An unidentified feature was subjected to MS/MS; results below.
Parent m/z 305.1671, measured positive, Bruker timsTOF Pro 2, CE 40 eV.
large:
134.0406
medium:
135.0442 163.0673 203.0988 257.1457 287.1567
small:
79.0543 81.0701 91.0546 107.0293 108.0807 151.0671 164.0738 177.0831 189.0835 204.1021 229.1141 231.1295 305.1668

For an [M+H]+ ion, the uncharged species has mass 305.1671 - 1.0073 = 304.1598 Da.
Within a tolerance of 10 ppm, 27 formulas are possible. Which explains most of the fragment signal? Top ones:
C8H23F2N6O2P +3.3 ppm, 35%
C17H21FN2O2 +3.7 ppm, 93%
C7H19F3N8O2 +5.0 ppm, 32%
C10H18F2N8O +8.7 ppm, 25%
C12H24N4O3S +9.6 ppm, 23%
Fragment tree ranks C17H21FN2O2 first (+3.7 ppm, RDBE 8).
So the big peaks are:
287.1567 C17H20FN2O+, loss of water (H2O)
257.1457 C16H18FN2+, loss of CH4O2
203.0988 C12H12FN2+, loss of C5H10O2
163.0673 C9H8FN2+, loss of C8H14O2
134.0406 C8H5FN+, loss of C9H17NO2
Everything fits N#Cc1cc(F)ccc1CN1CCCC1C1COCCC1O, a C17H21FN2O2 molecule.
